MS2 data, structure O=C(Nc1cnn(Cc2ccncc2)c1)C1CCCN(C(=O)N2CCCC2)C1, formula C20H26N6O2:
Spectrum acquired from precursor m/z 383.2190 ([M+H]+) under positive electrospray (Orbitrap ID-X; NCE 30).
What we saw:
minor, ≤ 5 %: m/z 72.0807 [C4H10N+], 175.0982 [C9H11N4+], 269.1400 [C15H17N4O+], 284.1513 [C15H18N5O+]
intermediate, 5–30 %: m/z 84.0808 [C5H10N+], 98.0601 [C5H8NO+], 147.0917 [C9H11N2+], 181.1338 [C10H17N2O+], 201.0772 [C10H9N4O+], 268.1560 [C15H18N5+], 312.1458 [C16H18N5O2+]
dominant, > 30 %: m/z 209.1286 [C11H17N2O2+]
